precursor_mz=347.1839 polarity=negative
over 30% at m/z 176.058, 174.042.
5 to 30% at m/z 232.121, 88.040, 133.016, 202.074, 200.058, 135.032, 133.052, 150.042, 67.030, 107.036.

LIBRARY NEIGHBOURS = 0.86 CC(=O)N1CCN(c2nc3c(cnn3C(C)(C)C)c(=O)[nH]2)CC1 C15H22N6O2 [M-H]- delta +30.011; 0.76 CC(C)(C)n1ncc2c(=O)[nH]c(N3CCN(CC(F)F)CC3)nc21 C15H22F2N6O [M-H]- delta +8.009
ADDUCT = [M-H]-
CANDIDATE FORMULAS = C18H27F3O3 (-0.2 ppm), C16H24N6O3 (+0.5 ppm), C15H28N2O7 (+4.4 ppm); 36 CHNOPSFCl formulas within 10 ppm
FORMULA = C16H24N6O3
SMILES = COCC(=O)N1CCN(c2nc3c(cnn3C(C)(C)C)c(=O)[nH]2)CC1
INSTRUMENT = Bruker timsTOF Pro 2
COLLISION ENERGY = 60 eV
CCS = 191.1
